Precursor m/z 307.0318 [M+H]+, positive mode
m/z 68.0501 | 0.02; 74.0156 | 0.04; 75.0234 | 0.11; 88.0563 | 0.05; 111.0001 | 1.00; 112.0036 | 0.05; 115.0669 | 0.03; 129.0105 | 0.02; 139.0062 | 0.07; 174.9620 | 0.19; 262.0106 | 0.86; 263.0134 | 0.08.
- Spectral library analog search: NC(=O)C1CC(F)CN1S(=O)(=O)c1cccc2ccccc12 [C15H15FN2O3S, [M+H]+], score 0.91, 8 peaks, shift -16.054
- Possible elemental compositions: C11H9ClF6O (-0.3 ppm), C11H12ClFN2O3S (+1.3 ppm), C14H5F3N2O3 (-2.3 ppm); 84 CHNOPSFCl formulas within 10 ppm
- Formula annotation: C11H12ClFN2O3S
- Losses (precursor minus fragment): CH3NO (formamide (or NH3 + CO)) to 262.0106
- Structure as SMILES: c1(Cl)cccc(S(=O)(=O)N2CC(F)CC2C(N)=O)c1
- What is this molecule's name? (2S,4R)-1-(3-chlorobenzenesulfonyl)-4-fluoropyrrolidine-2-carboxamide
- Which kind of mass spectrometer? Bruker timsTOF Pro 2
- CE: 20/40/60 eV combined
- Collision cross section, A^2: 162.1
